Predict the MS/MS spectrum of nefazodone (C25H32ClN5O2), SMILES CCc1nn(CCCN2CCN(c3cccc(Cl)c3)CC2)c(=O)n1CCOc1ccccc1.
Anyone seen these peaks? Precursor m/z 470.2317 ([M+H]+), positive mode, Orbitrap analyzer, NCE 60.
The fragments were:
56.0494/44(C3H6N+) 83.0602/100(C4H7N2+) 93.0698/5(C7H9+) 121.0646/7(C8H9O+) 126.0660/14(C5H8N3O+) 140.0817/25(C6H10N3O+) 153.0895/14 154.0972/25(C7H12N3O+) 180.1130/24(C9H14N3O+) 181.1208/7 246.1232/26(C13H16N3O2+) 274.1546/16(C15H20N3O2+)
